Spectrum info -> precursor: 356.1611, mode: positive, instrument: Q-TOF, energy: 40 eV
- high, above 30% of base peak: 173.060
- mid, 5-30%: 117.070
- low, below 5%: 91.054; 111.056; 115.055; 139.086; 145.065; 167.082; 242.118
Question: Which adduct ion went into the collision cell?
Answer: [M+H]+
Question: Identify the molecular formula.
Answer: C19H21N3O4
Question: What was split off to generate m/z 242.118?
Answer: C4H6N2O2
Question: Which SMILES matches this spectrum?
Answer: Cc1c(C(=O)NC2COCC2Oc2cnn(C)c2)oc2c(C)cccc12
